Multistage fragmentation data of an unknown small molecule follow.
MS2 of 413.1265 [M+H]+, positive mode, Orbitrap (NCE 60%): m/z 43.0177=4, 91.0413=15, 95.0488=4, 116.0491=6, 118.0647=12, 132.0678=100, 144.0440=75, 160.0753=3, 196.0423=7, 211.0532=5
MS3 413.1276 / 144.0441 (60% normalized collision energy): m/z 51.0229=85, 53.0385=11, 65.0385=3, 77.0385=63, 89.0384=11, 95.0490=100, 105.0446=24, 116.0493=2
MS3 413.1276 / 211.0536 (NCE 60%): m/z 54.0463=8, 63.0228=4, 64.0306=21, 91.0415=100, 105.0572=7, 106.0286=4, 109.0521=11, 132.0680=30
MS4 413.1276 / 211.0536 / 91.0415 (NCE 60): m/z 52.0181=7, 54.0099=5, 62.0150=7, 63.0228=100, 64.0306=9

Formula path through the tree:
C20H21N4O4S+, minus C11H15N3O3S gives C9H6NO+
C20H21N4O4S+, minus C11H10N2O2 gives C9H11N2O2S+, minus C3H6NO2S gives C6H5N+
1. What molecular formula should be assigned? C20H20N4O4S
2. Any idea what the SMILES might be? CC(=NNC(=O)c1c(-c2ccccc2)noc1C)c1ccc(NS(C)(=O)=O)cc1
